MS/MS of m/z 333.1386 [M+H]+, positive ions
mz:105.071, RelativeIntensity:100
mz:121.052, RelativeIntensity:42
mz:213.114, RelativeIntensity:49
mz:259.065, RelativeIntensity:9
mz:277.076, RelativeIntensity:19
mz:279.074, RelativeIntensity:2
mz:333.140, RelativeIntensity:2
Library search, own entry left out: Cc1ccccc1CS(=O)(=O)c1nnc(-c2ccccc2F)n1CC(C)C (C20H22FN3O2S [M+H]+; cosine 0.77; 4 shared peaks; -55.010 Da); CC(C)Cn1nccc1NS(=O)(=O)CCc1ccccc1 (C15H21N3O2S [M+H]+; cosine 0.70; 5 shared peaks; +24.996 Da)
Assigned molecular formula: C16H20N4O2S
Substructures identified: nitrile; sulfonamide; benzene ring; pyrazole
Elucidated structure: Cc1cccc(CS(=O)(=O)Nc2nn(C(C)(C)C)cc2C#N)c1
MS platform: Bruker timsTOF Pro 2
Which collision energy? 20 eV
CCS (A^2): 172.7
